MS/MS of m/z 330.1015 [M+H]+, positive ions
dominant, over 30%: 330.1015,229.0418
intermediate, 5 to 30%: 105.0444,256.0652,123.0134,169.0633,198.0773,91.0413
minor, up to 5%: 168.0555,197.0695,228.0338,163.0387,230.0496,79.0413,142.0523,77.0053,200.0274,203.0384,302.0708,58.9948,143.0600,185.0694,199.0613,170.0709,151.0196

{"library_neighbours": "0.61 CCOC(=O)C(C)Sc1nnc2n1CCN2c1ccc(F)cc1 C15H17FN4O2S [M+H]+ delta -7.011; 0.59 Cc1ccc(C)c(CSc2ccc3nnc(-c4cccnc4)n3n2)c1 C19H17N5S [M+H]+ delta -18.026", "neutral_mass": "329.0946", "candidate_formulas": "C15H15N5O2S (-1.3 ppm), C15H12F5N3 (-2.8 ppm), C9H17ClF5N3O2 (+3.9 ppm), C10H18F3N5S2 (-4.1 ppm); 29 CHNOPSFCl formulas within 5 ppm", "formula": "C15H15N5O2S", "groups": "ester, thioether, pyridine", "smiles": "CCOC(=O)C(C)Sc1ccc2nnc(-c3cccnc3)n2n1", "instrument": "Orbitrap ID-X", "collision_energy": "stepped or merged NCE 20/45/60"}
